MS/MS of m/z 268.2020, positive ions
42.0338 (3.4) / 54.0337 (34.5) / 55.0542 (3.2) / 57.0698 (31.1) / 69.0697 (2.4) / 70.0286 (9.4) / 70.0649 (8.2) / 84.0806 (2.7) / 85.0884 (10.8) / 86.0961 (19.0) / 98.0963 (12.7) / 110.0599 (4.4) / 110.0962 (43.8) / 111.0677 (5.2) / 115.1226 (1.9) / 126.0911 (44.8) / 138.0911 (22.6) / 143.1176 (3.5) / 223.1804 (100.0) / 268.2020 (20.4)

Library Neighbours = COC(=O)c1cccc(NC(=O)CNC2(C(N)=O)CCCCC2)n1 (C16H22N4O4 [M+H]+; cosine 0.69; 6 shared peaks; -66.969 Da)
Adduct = [M+H]+
Formula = C14H25N3O2
Smiles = CC(C)C(C)(NCc1nc(C(C)(C)C)co1)C(N)=O
Instrument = Orbitrap ID-X, MSn scans merged into one pseudo-MS2
Collision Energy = NCE 20/30/40/60 merged
